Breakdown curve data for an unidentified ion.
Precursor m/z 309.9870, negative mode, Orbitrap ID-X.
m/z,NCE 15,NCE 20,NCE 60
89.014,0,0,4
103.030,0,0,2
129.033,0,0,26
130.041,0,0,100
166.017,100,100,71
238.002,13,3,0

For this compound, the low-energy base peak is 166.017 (C7H5ClN3-) and the high-energy base peak is 130.041 (C7H4N3-).
Adduct: [M-H]-
Formula: C11H6ClN3O6
Name: Lodoxamide
Smiles: N#Cc1cc(NC(=O)C(=O)O)c(Cl)c(NC(=O)C(=O)O)c1
